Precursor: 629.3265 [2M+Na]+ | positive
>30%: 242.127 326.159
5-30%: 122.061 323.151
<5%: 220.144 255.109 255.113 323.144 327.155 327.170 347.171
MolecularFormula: C15H21N5O2. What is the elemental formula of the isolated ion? C30H42N10NaO4+. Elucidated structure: C1CN(C)C(c2nc(C)no2)CN1C(=O)c1ccc(C)n1C. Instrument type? Bruker timsTOF Pro 2. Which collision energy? stepped 20/40/60 eV. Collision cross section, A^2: 242.8.
